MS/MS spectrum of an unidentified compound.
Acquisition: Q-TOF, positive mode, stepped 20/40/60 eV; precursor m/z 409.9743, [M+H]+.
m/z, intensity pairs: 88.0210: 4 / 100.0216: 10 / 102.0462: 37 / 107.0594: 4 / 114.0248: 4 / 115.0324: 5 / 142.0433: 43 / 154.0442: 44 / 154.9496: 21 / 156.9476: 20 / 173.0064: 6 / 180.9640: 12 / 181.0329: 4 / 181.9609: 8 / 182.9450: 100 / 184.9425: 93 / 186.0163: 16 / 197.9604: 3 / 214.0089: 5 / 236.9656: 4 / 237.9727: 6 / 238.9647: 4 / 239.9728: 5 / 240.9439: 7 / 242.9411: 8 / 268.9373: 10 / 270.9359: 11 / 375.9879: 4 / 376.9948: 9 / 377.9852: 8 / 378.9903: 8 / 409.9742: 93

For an [M+H]+ ion, the uncharged species has mass 409.9743 - 1.0073 = 408.9670 Da.
Elemental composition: C14H12BrN5OS2, +0.9 ppm, RDBE 11.
Product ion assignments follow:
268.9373 C9H6BrN2OS+, loss of C5H7N3S
186.0163 C6H8N3S2+, loss of C8H5BrN2O
180.9640 C5HN4S2+, loss of C9H12BrNO
154.9496 C6H4Br+, loss of C8H9N5OS2
142.0433 C5H8N3S+, loss of C9H5BrN2OS
Which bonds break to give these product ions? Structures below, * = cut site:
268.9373 *SCc1nnc(-c2ccccc2Br)o1
186.0163 *CSc1nnc(NC2CC2)s1
154.9496 *c1ccccc1Br
142.0433 *c1nnc(NC2CC2)s1
With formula C14H12BrN5OS2, the structure that explains the spectrum is Brc1ccccc1-c1nnc(CSc2nnc(NC3CC3)s2)o1.
